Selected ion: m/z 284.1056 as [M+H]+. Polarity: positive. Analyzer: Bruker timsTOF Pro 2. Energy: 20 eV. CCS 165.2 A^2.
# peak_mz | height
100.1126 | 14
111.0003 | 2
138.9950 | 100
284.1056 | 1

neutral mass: 283.0975
candidate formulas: C15H13F4N (-0.3 ppm), C10H19F2N3S2 (-1.8 ppm), C14H18ClNO3 (+2.8 ppm), C20H13NO (-4.9 ppm); 31 CHNOPSFCl formulas within 10 ppm
formula: C14H18ClNO3
smiles: CC(C)(C)CN(CC(=O)O)C(=O)c1ccc(Cl)cc1
